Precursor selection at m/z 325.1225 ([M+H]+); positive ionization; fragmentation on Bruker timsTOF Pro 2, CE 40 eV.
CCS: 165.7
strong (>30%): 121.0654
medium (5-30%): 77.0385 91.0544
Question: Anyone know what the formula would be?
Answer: C15H20N2O4S
Question: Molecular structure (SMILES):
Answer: CCCc1noc(C(C)S(=O)(=O)Cc2cccc(OC)c2)n1
